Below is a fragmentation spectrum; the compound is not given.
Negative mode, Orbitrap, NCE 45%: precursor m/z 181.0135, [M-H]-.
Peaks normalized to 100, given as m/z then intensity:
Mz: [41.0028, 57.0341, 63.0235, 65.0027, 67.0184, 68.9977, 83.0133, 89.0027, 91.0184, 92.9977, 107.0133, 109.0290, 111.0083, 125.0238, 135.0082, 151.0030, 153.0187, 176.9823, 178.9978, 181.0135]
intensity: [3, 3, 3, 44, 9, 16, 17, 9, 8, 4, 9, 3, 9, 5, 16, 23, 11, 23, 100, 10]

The [M-H]- assignment implies a neutral mass of 181.0135 + 1.0073 = 182.0208 Da.
Tolerance 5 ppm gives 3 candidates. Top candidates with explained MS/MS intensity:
C6H8F2O2S -2.9 ppm, 90%
C9H7FOS +3.4 ppm, 25%
C8H6O5 -4.1 ppm, 93%
Fragment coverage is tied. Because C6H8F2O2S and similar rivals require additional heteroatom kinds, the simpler C8H6O5 is chosen (-4.1 ppm; RDBE 6).
My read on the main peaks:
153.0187 C7H5O4-, loss of carbon monoxide (CO)
151.0030 C7H3O4-, loss of formaldehyde (CH2O)
135.0082 C7H3O3-, loss of CH2O2
125.0238 C6H5O3-, loss of C2O2
109.0290 C6H5O2-, loss of C2O3
107.0133 C6H3O2-, loss of C2H2O3
92.9977 C5HO2-, loss of C3H4O3
91.0184 C6H3O-, loss of C2H2O4
89.0027 C6HO-, loss of C2H4O4
Q: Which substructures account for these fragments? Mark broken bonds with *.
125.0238 *c1c(O)cc(O)c(*)c1O
What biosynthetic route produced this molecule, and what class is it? Polyketides / Phloroglucinols / Acyl phloroglucinols
Identification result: 2,4,6-Trihydroxyisophthalaldehyde (C8H6O5) with SMILES O=Cc1c(O)cc(O)c(C=O)c1O.
